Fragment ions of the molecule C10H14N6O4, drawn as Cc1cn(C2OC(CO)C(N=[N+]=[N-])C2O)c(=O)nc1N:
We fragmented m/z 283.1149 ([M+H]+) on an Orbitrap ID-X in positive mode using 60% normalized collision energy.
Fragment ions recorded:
(56.0494 0.023)
(83.0602 0.072)
(108.0555 0.053)
(109.0395 0.112)
(126.0661 1.000)
